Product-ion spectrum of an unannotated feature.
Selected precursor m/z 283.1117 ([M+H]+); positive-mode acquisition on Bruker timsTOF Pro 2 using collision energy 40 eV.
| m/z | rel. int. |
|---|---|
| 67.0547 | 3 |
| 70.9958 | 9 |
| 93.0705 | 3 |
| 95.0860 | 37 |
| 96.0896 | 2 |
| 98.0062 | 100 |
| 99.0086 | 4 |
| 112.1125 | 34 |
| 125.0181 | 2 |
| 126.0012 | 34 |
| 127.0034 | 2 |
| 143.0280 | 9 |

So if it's [M+H]+, the molecule itself is 283.1117 - 1.0073 = 282.1044 Da.
30 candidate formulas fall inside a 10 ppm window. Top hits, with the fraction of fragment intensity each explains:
C10H19FN2O4S -1.9 ppm, 84%
C13H18N2O3S +2.2 ppm, 98%
C11H20F2N2S2 +2.9 ppm, 79%
C8H19ClN6OS +5.2 ppm, 81%
C7H19N6O2PS +5.8 ppm, 96%
Equal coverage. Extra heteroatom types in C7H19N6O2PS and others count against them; C13H18N2O3S stands (+2.2 ppm, RDBE 6).
Sub-formulas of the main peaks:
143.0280 C5H7N2OS+, loss of C8H12O2
126.0012 C5H4NOS+, loss of C8H15NO2
112.1125 C7H14N+, loss of C6H5NO3S
98.0062 C4H4NS+, loss of C9H15NO3
95.0860 C7H11+, loss of C6H8N2O3S
Assign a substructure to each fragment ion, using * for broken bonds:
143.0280 *NC(=O)Cc1cscn1
126.0012 *C(=O)Cc1cscn1
112.1125 *NC(*)C1CCCCC1
98.0062 *Cc1cscn1
Formula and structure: C13H18N2O3S; O=C(Cc1cscn1)NC(C(=O)O)C1CCCCC1
